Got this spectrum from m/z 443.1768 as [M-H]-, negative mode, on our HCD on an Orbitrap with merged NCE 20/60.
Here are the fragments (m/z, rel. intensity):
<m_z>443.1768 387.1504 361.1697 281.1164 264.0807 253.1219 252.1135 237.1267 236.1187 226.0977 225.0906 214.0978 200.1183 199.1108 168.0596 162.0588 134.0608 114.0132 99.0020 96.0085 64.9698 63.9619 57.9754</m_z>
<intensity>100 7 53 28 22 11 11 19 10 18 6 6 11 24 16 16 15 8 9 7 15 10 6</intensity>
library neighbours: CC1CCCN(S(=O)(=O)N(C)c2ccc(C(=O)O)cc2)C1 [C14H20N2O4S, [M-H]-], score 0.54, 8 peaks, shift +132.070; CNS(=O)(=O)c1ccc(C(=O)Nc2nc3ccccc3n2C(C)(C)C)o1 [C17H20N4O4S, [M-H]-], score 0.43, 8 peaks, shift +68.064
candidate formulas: C17H23F3N8O3 (-1.0 ppm), C25H27F3N2S (-1.4 ppm), C27H25FN2O3 (-1.9 ppm), C22H28N4O4S (+2.1 ppm); 94 CHNOPSFCl formulas within 5 ppm
formula: C22H28N4O4S
smiles: CCc1nn2c(c1-c1ccc(C)c(S(=O)(=O)N3CCCCCC3)c1)NC(=O)CCC2=O
name: 3-[3-(AZEPANE-1-SULFONYL)-4-METHYLPHENYL]-2-ETHYL-4H,5H,6H,7H,8H-PYRAZOLO[1,5-A][1,3]DIAZEPINE-5,8-DIONE
